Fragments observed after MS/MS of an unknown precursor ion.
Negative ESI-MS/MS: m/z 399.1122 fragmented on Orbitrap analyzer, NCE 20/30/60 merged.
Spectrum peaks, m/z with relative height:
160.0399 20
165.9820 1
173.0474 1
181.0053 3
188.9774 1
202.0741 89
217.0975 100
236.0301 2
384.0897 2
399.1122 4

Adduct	[M-H]-
Formula	C21H21ClN2O4
Smiles	COc1ccc2c(c1)C1(CCN(C(=O)Cc3ccc(OC)c(Cl)c3)C1)C(=O)N2
Name	1'-[2-(3-CHLORO-4-METHOXYPHENYL)ACETYL]-5-METHOXY-1,2-DIHYDROSPIRO[INDOLE-3,3'-PYRROLIDIN]-2-ONE
